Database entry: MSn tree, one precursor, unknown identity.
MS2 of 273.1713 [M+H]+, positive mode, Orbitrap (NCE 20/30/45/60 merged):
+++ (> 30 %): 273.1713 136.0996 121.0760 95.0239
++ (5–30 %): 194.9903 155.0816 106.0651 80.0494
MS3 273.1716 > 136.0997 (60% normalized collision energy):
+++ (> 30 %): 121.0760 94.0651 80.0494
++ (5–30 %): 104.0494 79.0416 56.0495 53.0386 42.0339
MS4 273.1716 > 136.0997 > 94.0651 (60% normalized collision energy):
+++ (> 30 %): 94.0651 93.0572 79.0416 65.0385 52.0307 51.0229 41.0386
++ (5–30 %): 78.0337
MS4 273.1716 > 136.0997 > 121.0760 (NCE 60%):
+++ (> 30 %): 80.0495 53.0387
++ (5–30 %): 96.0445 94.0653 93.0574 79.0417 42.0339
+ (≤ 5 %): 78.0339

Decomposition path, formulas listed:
C15H21N4O+ -(C7H9N2O)-> C8H12N2+ -(C2H4N)-> C6H8N+
C15H21N4O+ -(C7H9N2O)-> C8H12N2+ -(CH3)-> C7H9N2+
Question: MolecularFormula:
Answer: C15H20N4O
Question: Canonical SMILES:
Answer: CC(c1ccncc1)N(C)C(=O)c1ccn(C(C)C)n1
